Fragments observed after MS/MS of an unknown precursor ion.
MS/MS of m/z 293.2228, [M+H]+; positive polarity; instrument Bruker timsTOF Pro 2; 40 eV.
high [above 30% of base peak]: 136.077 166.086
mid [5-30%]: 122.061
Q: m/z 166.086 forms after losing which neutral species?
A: C8H17N
Q: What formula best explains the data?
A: C17H28N2O2
Q: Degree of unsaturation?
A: 5
Q: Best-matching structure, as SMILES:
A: COC(=O)c1cc(CNC2(C)CCC(C)CC2)n(C)c1C
Q: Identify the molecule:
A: methyl 5-{[(1,4-dimethylcyclohexyl)amino]methyl}-1,2-dimethyl-1H-pyrrole-3-carboxylate
